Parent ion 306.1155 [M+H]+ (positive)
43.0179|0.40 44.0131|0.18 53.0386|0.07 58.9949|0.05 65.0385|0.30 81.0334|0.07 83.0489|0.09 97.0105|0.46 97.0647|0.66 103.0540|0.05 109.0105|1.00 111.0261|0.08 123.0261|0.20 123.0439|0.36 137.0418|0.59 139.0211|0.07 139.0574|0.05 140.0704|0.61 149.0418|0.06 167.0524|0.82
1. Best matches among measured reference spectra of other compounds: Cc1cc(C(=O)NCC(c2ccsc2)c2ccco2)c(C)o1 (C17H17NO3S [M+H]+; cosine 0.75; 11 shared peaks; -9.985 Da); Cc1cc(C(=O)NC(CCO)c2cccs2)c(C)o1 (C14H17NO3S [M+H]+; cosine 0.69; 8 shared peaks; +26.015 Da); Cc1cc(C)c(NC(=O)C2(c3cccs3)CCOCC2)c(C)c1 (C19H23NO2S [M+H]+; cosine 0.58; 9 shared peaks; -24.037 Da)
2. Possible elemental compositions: C16H19NO3S (-1.1 ppm), C9H13F6N5 (+2.3 ppm), C10H22Cl2FN3O2 (+3.0 ppm); 20 CHNOPSFCl formulas within 5 ppm
3. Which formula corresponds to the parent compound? C16H19NO3S
4. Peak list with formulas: 167.0524 C9H11OS+, 109.0105 C6H5S+, 97.0647 C6H9O+
5. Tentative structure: Cc1cc(C(=O)NC2(c3cccs3)CCOCC2)c(C)o1
6. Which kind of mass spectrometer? Orbitrap ID-X, MSn scans merged into one pseudo-MS2
7. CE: stepped or merged NCE 15/20/40/60
